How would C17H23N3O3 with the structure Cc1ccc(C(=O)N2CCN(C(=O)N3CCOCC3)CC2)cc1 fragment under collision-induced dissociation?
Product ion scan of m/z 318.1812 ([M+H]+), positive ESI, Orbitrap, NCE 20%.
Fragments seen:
114.055 [12%]
119.049 [100%]
249.123 [7%]
318.181 [19%]
